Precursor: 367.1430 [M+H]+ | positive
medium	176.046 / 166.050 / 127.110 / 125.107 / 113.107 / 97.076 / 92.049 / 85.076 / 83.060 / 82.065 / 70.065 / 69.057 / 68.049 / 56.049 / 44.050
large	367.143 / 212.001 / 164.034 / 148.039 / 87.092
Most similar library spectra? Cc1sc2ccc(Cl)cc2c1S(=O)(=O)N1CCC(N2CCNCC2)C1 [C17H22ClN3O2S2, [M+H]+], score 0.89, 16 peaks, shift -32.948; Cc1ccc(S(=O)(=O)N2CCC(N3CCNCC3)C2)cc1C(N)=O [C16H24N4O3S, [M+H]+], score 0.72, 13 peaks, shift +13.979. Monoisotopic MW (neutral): 366.1362. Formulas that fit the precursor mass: C16H22N4O4S (-1.2 ppm), C9H25ClFN6O4P (+2.7 ppm), C24H18N2O2 (-3.0 ppm); 48 CHNOPSFCl formulas within 5 ppm. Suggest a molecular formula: C16H22N4O4S. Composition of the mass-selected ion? C16H23N4O4S+. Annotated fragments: 212.001 C8H6NO4S+; 148.039 C8H6NO2+; 127.110 C6H13N3+; 125.107 C7H13N2+; 92.049 C6H6N+; 87.092 C4H11N2+; 68.049 C4H6N+; 44.050 C2H6N+. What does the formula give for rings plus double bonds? 8. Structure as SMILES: Cn1c(=O)oc2cc(S(=O)(=O)N3CCC(N4CCNCC4)C3)ccc21. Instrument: Orbitrap ID-X. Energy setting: stepped or merged NCE 20/45/60.
